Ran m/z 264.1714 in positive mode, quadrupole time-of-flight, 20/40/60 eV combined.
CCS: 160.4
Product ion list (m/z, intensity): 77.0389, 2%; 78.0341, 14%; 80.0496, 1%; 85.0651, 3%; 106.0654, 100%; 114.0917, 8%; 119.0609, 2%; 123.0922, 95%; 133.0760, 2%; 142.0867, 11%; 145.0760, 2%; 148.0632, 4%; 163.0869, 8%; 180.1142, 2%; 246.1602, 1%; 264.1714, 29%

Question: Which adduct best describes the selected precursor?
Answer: [M+H]+
Question: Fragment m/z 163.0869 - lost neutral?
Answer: C5H11NO
Question: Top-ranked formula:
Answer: C14H21N3O2
Question: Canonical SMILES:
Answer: CC(NC(=O)CNC(=O)C(C)(C)C)c1ccccn1
